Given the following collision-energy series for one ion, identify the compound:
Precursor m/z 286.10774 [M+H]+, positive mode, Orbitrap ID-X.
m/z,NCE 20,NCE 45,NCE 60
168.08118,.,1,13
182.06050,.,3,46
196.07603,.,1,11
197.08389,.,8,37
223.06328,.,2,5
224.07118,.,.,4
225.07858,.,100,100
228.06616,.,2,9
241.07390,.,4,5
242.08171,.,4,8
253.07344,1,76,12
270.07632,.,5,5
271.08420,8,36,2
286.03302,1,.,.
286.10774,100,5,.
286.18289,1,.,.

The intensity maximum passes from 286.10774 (C16H16NO4+) at low energy to 225.07858 (C14H11NO2+) at high energy.
- Identify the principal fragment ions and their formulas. 271.08420 C15H13NO4+; 253.07344 C15H11NO3+; 225.07858 C14H11NO2+; 197.08389 C13H11NO+; 196.07603 C13H10NO+
- What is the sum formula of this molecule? C16H15NO4
- What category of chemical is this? Quinolines and derivatives / Benzoquinolines
- Report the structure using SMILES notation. COc1cc2c(c(OC)c1O)c(=O)c1ccccc1n2C
